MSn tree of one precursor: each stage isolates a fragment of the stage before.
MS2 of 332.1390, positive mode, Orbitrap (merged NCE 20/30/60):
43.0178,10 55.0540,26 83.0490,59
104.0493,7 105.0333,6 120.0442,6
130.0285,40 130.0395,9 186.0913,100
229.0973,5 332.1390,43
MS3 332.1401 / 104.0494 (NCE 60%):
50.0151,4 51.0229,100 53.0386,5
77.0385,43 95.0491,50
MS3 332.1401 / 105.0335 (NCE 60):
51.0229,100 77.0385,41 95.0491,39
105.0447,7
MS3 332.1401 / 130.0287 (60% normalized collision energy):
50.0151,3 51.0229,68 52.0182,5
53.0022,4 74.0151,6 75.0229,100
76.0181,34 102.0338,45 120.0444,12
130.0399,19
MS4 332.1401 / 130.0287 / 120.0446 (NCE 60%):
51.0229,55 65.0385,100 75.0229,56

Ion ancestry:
C20H18N3O2+, minus C13H12N2O2 gives C7H6N+
C20H18N3O2+, minus C13H13N3O gives C7H5O+
C20H18N3O2+, minus C12H14N2O gives C8H4NO+
ADDUCT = [M+H]+
FORMULA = C20H17N3O2
SMILES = Cc1oc(-c2ccccc2)nc1CCNC(=O)c1cccc(C#N)c1
